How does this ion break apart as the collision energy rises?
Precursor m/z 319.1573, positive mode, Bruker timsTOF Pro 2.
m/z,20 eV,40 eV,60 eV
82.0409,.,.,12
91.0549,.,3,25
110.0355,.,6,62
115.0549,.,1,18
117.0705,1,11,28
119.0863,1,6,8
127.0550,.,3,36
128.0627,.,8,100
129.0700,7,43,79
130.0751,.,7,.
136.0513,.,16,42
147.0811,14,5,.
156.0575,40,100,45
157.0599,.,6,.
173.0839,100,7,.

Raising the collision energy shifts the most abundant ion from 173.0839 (C6H10FN4O+) to 128.0627 (C5H7FN3+).
1. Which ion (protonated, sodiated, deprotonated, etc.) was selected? [M+H]+
2. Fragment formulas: 173.0839 C6H10FN4O+, 156.0575 C6H7FN3O+, 129.0700 C10H9+, 128.0627 C5H7FN3+
3. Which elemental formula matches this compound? C16H19FN4O2
4. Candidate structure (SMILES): C1(NC(=O)Nc2ccn(CCF)n2)c2ccccc2CCC1O
5. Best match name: rac-3-[1-(2-fluoroethyl)-1H-pyrazol-3-yl]-1-[(1R,2S)-2-hydroxy-1,2,3,4-tetrahydronaphthalen-1-yl]urea
